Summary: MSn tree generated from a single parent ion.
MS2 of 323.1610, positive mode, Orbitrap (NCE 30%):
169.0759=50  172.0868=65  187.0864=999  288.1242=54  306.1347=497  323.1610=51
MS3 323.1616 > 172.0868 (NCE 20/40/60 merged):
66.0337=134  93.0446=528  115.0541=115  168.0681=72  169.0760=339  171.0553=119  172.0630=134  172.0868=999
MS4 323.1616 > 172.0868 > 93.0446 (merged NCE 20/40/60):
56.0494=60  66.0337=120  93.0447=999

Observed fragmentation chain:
C17H19N6O+ -(C7H9N3O)-> C10H10N3+ -(C5H5N)-> C5H5N2+
Q: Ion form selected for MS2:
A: [M+H]+
Q: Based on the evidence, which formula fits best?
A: C17H18N6O
Q: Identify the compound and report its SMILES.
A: NC(=O)c1cnccc1N1CCC(c2nnc3ccccn23)CC1
